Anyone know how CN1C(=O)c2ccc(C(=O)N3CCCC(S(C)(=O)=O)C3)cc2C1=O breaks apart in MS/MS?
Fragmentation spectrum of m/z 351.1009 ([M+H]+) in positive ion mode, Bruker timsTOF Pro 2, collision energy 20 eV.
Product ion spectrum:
# m/z	Int. [%]	label
188.035	100	C10H6NO3+
194.056	6
271.108	5	C15H15N2O3+
351.102	85	C16H19N2O5S+
Collision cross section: 181.4
